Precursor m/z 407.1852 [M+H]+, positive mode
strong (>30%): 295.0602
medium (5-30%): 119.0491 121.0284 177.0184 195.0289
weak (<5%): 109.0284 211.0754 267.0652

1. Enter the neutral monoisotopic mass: 406.1780
2. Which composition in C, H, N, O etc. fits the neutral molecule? C25H26O5
3. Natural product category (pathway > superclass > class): Shikimates and Phenylpropanoids > Isoflavonoids
4. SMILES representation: CC(C)=CCc1c(O)c(CC=C(C)C)c2occ(-c3ccc(O)cc3)c(=O)c2c1O
5. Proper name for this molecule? 6,8-diprenylgenistein
6. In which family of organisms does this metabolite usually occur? Fabaceae
7. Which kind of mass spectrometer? Orbitrap ID-X
8. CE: NCE 60
